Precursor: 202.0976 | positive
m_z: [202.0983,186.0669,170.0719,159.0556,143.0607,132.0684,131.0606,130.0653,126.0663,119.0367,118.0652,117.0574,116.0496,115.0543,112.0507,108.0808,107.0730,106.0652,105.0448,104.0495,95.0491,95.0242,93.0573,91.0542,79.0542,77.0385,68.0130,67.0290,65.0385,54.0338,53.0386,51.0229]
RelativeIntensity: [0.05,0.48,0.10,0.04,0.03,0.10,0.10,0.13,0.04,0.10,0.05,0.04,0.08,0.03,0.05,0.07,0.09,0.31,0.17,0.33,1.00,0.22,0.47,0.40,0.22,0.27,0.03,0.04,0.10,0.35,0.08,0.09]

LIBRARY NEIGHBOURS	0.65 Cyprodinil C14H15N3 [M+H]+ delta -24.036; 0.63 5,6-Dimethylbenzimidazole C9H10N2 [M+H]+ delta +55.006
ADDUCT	[M]+
FORMULA	C11H12N3O+
DIAGNOSTIC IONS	77.0385 = phenyl
CLASS	Organoheterocyclic compounds > Diazines > Pyridazines and derivatives
GROUPS	methoxy; benzene ring
SMILES	COc1cc(N)cn[n+]1-c1ccccc1
NAME	amezinium
INSTRUMENT	Orbitrap ID-X
COLLISION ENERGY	NCE 60%
